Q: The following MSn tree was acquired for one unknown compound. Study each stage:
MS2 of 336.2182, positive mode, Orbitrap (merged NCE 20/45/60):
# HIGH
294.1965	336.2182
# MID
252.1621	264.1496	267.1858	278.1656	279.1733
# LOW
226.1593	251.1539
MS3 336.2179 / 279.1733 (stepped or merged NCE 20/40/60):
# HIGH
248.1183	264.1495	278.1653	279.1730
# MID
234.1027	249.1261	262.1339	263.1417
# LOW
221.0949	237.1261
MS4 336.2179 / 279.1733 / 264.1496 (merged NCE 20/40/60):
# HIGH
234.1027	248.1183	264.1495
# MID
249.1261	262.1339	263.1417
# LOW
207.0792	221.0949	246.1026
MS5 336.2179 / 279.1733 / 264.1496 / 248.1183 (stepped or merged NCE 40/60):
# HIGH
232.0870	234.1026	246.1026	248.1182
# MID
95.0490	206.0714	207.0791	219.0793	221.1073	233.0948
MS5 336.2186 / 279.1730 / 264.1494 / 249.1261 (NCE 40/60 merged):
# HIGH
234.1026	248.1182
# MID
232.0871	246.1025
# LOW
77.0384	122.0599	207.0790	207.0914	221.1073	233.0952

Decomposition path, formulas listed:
C20H26N5+, minus C2H5N2 gives C18H21N3+, minus CH3 gives C17H18N3+, minus CH4 gives C16H14N3+
C20H26N5+, minus C2H5N2 gives C18H21N3+, minus CH3 gives C17H18N3+, minus CH3 gives C16H15N3+
1. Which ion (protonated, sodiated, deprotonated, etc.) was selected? [M+H]+
2. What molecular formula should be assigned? C20H25N5
3. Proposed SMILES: CC(C)(C)c1ccnc(-c2cc(C(C)(C)C)cc(C(N)=NC#N)n2)c1
